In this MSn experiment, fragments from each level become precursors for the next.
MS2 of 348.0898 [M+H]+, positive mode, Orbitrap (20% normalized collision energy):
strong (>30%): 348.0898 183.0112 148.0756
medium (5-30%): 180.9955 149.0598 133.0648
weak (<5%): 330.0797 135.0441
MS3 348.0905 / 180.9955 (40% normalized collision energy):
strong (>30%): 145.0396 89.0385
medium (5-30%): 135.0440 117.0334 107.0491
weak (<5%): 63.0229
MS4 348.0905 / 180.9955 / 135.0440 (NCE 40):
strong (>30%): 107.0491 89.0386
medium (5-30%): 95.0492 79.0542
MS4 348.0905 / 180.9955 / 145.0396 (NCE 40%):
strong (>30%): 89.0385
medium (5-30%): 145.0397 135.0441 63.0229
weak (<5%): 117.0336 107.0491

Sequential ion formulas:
C17H18NO5S+, minus C9H13NO2 gives C8H5O3S+
{"formula": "C17H17NO5S", "smiles": "O=C(O)c1cccc(CCNS(=O)(=O)c2ccc3c(c2)CCO3)c1"}
